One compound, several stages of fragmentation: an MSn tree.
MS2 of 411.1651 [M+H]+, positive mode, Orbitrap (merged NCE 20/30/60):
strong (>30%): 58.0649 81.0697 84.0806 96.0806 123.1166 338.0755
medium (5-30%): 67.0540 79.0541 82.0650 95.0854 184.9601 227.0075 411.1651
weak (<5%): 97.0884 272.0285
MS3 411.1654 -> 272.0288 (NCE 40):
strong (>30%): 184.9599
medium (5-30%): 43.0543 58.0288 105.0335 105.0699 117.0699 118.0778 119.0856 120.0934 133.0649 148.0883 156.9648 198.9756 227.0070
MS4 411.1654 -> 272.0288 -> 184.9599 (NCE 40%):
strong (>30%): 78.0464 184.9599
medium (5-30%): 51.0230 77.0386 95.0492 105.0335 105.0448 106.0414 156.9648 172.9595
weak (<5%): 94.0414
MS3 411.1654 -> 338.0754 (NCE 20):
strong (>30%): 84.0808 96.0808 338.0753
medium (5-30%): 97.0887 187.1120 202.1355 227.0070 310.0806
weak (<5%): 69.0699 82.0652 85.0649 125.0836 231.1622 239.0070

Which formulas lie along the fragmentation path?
C20H32BrN2O2+ -(C9H17N)-> C11H15BrNO2+ -(C4H9NO)-> C7H6BrO+
C20H32BrN2O2+ -(C4H11N)-> C16H21BrNO2+
Formula: C20H31BrN2O2
Smiles: CC(C)c1ccc(OCC(=O)NC2CC(C)(C)NC(C)(C)C2)c(Br)c1
